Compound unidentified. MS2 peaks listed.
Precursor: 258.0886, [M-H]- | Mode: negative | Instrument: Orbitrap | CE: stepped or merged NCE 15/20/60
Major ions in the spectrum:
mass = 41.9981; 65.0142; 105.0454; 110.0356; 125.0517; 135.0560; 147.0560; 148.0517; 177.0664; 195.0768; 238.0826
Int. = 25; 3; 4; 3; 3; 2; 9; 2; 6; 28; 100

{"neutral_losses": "FH (hydrogen fluoride) to 238.0826", "formula": "C10H14FN3O4", "smiles": "CC1(F)C(O)C(CO)OC1n1ccc(N)nc1=O"}
